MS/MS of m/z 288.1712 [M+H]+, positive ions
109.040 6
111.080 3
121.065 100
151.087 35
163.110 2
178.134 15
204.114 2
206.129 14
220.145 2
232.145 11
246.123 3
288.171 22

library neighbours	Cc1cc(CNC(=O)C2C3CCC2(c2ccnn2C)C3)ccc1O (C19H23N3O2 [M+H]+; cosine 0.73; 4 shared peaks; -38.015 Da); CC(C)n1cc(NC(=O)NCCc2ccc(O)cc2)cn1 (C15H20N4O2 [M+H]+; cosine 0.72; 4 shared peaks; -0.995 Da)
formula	C16H21N3O2
precursor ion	C16H22N3O2+
fragments	232.145 C13H18N3O+, 151.087 C8H11N2O+, 121.065 C8H9O+
diagnostic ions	121.065 = methoxybenzyl
groups	amide, methoxy, benzene ring, pyrazole
smiles	COc1ccc(CNC(=O)c2cnn(C(C)C)c2C)cc1
instrument	Orbitrap ID-X
collision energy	NCE 30
